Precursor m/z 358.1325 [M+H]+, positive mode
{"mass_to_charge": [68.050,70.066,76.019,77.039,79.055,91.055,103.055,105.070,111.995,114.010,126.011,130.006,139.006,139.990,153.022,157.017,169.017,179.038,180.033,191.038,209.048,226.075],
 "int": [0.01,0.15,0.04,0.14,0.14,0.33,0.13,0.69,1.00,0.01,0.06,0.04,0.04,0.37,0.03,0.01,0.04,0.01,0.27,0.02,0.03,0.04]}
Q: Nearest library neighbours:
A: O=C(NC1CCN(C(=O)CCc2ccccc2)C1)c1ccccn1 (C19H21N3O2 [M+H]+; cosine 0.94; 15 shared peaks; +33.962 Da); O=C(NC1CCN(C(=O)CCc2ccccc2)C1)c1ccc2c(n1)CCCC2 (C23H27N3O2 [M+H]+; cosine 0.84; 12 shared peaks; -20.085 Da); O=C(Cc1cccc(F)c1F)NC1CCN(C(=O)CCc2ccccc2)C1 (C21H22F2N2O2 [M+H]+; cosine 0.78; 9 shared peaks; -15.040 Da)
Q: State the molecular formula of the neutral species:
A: C19H20ClN3O2
Q: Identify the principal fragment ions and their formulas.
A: 139.990 C6H3ClNO+; 111.995 C5H3ClN+; 105.070 C8H9+
Q: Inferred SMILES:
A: O=C(NC1CCN(C(=O)CCc2ccccc2)C1)c1ccc(Cl)cn1
Q: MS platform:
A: Bruker timsTOF Pro 2
Q: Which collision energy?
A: 60 eV
Q: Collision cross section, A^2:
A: 185.6
